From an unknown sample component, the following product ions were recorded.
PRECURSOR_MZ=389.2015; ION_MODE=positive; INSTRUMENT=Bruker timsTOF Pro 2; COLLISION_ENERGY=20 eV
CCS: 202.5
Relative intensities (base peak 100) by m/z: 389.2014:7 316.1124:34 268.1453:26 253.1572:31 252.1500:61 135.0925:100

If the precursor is [M+H]+, then M = 389.2015 - 1.0073 = 388.1942 Da.
Taking C20H28N4O2S from the 86 candidates at 10 ppm (+2.4 ppm error, RDBE 9).
Fragment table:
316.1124 C16H18N3O2S+, loss of diethylamine (C4H11N)
252.1500 C16H18N3+, loss of C4H11NO2S
135.0925 C8H11N2+, loss of C12H18N2O2S
Spectrum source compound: CCN(CC)S(=O)(=O)c1ccc2c(c1)CCN2Cc1cc2n(n1)CCCC2, C20H28N4O2S.
